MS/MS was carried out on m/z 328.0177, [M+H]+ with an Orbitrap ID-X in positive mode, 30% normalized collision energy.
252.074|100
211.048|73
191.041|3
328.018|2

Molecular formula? C13H8F3N3S2. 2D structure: Cc1nnc(Sc2ccnc3cc(C(F)(F)F)ccc23)s1. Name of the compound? 4-[(5-methyl-1,3,4-thiadiazol-2-yl)sulfanyl]-7-(trifluoromethyl)quinoline.
